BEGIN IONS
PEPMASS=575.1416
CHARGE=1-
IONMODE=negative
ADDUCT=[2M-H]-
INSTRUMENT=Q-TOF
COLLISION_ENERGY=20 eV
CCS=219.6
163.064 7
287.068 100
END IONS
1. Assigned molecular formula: C9H15F3N2O3S
